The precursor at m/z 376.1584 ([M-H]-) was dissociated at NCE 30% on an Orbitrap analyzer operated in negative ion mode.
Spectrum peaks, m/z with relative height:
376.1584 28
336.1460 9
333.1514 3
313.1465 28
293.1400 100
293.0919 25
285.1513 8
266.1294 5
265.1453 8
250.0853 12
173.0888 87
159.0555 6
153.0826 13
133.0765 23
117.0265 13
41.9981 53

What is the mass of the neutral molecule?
377.1663
Ion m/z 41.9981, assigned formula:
CNO-
The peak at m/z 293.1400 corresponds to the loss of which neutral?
CH3F2NO
Composition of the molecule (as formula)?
C18H21F2N5O2
Hydrogen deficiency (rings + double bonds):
10
Detected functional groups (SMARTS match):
amide; urea; benzene ring; pyrazole
Structure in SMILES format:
CC(C)Cn1ncc(C(=O)Nc2ccc3c(c2)CCN3C(N)=O)c1C(F)F
